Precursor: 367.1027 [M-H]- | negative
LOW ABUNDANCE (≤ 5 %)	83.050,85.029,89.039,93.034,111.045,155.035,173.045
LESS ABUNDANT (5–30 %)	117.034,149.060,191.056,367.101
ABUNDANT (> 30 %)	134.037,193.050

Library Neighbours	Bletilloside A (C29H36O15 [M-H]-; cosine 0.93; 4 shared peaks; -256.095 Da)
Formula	C17H20O9
Precursor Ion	C17H19O9-
Fragments	193.050 C10H9O4-; 191.056 C7H11O6-; 149.060 C9H9O2-; 134.037 C8H6O2-; 117.034 C8H5O-
Neutral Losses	C10H8O3 (a feruloyl unit) to 191.056
Class	Organic oxygen compounds > Organooxygen compounds > Alcohols and polyols
Smiles	COc1cc(C=CC(=O)OC2CC(O)(C(=O)O)CC(O)C2O)ccc1O
Reported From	Coffea canephora, Artemisia annua, Prunus cerasus and others
Instrument	Orbitrap ID-X
Collision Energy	NCE 20/30/60 merged
